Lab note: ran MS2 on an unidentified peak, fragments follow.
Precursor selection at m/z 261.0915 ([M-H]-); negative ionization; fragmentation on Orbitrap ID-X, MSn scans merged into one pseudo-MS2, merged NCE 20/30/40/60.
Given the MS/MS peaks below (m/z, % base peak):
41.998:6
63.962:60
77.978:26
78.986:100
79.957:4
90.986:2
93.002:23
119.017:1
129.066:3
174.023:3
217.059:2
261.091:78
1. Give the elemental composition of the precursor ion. C10H17N2O4S-
2. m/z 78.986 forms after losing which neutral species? C9H14N2O2
3. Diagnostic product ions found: 41.998 = cyanate
4. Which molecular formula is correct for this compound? C10H18N2O4S
5. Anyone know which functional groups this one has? sulfone; urea; morpholine
6. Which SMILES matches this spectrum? O=C(NC1CCCS(=O)(=O)C1)N1CCOCC1
